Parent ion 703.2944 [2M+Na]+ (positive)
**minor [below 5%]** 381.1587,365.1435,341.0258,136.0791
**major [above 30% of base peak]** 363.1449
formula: C18H20N4O3
instrument: Bruker timsTOF Pro 2
collision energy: 40 eV
ccs: 243.2
